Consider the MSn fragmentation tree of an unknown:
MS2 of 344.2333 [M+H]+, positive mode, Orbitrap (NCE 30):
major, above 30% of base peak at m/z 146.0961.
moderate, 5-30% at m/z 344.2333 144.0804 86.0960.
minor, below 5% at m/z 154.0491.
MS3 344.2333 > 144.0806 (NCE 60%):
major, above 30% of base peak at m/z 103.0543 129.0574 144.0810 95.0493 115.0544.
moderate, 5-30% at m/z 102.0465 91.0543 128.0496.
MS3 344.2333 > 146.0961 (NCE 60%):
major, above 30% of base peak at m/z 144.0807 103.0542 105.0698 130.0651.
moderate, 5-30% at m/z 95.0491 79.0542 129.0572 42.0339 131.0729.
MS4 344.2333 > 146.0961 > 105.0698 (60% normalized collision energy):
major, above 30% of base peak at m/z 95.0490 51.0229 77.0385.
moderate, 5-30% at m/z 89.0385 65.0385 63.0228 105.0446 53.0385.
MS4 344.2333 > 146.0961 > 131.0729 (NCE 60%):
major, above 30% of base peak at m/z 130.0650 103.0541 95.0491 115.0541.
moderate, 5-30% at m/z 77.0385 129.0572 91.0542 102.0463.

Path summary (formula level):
C20H30N3O2+ -(C10H20N2O2)-> C10H10N+
C20H30N3O2+ -(C10H18N2O2)-> C10H12N+ -(C2H3N)-> C8H9+
C20H30N3O2+ -(C10H18N2O2)-> C10H12N+ -(CH3)-> C9H9N+
MolecularFormula:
C20H29N3O2
SMILES:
CC(C)C(=O)N1CCC(C(=O)NC2CN(C)Cc3ccccc32)CC1
